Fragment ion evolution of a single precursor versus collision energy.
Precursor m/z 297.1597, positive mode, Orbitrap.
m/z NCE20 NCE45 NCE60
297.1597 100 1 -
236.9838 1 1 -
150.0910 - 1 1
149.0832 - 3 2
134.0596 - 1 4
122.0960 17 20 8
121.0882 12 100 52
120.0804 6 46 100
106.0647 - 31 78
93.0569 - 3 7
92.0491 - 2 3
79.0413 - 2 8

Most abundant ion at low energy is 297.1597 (C18H21N2O2+); at high energy it is 120.0804 (C8H10N+).
1. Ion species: [M+H]+
2. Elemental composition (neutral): C18H20N2O2
3. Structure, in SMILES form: CC(C)(C(=O)N1CCc2cc(OC)ccc21)c1cccnc1
